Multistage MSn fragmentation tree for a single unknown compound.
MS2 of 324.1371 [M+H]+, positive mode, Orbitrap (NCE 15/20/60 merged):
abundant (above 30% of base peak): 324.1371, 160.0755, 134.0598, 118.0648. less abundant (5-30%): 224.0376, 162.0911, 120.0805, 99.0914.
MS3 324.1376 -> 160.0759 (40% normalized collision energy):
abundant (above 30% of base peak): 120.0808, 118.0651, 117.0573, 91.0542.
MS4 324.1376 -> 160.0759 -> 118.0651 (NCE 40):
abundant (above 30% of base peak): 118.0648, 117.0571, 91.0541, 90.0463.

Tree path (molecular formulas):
C15H22N3O3S+ -(C5H12N2O2S)-> C10H10NO+ -(C2H2O)-> C8H8N+
formula	C15H21N3O3S
smiles	CC(=O)N1CCc2cc(S(=O)(=O)N3CCCNCC3)ccc21
